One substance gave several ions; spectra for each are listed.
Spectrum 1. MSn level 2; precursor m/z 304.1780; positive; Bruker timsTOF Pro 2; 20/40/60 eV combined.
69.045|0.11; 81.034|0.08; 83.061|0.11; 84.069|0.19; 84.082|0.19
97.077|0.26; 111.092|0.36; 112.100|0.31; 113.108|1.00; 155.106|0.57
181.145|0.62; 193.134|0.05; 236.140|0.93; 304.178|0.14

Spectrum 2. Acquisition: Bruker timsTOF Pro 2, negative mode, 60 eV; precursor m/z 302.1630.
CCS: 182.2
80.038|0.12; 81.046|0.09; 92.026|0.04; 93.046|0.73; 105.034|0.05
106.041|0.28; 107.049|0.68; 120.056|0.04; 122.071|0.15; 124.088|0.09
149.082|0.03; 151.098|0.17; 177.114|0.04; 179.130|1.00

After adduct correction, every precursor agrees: 303.1707 from 304.1780 as [M+H]+, 303.1703 from 302.1630 as [M-H]-.
Formula: C15H21N5O2
Fragments: from the [M-H]- precursor, 179.130 C9H15N4-, 151.098 C7H11N4-, 122.071 C6H8N3-, 106.041 C5H4N3-, 93.046 C5H5N2-
Smiles: CCN1CCN(C(=O)NCc2ccoc2)CC1c1ncc[nH]1
